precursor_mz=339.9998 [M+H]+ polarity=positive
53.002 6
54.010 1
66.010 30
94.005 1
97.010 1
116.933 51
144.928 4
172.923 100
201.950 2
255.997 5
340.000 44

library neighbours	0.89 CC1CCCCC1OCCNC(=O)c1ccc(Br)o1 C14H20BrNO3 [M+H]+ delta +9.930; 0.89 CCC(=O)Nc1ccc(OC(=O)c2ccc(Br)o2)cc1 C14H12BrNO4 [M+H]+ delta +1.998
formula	C14H14BrNO2S
smiles	O=C(c1ccc(Br)o1)N1CCC(c2cccs2)CC1
instrument	Orbitrap ID-X, MSn scans merged into one pseudo-MS2
collision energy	merged NCE 20/40/45/60
